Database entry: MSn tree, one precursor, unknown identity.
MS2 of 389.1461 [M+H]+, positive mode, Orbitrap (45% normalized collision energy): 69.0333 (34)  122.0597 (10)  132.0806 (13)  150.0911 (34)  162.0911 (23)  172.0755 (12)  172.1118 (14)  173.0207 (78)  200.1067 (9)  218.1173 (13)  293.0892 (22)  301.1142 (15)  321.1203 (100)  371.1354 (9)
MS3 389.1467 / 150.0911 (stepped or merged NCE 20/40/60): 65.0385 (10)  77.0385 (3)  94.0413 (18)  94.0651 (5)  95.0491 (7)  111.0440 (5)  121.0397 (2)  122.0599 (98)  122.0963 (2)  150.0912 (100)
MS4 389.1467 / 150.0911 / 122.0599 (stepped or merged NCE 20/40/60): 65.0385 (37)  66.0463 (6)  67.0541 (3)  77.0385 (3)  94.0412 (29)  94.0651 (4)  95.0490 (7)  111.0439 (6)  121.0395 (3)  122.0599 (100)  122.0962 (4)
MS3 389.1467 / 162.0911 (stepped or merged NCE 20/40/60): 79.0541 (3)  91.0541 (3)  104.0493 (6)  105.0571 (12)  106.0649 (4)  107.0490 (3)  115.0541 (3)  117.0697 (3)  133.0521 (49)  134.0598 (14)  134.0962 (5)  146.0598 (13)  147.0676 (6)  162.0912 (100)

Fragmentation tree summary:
C21H20F3N2O2+, minus C11H8F3NO gives C10H12NO+
- What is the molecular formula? C21H19F3N2O2
- Please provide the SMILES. O=C(Nc1ccc2c(c1)N(C(=O)C1CC1)CCC2)c1ccc(C(F)(F)F)cc1
